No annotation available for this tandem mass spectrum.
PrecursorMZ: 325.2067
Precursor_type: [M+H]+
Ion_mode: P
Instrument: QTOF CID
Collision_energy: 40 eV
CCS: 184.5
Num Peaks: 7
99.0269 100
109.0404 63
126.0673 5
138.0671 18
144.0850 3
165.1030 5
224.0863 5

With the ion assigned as [M+H]+, the free molecule has mass 325.2067 - 1.0073 = 324.1994.
21 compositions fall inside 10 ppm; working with C16H28N4OS (+3.2 ppm; RDBE 5).
Sub-formulas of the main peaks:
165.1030 C9H13N2O+, loss of C7H16N2S
138.0671 C6H8N3O+, loss of C10H21NS
126.0673 C5H8N3O+, loss of C11H21NS
109.0404 C5H5N2O+, loss of C11H24N2S
99.0269 C5H7S+, loss of C11H22N4O
Substructures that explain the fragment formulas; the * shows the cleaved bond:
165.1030 *C(=O)c1cc(C)n(C(C)(C)C)n1
138.0671 *CNC(=O)c1cc(C)n(*)n1
126.0673 *NC(=O)c1cc(C)n(*)n1
109.0404 *C(=O)c1cc(C)n(*)n1
Identified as 1-tert-butyl-N-{[3-(dimethylamino)thiolan-3-yl]methyl}-5-methyl-1H-pyrazole-3-carboxamide (C16H28N4OS); SMILES: Cc1cc(C(=O)NCC2(N(C)C)CCSC2)nn1C(C)(C)C
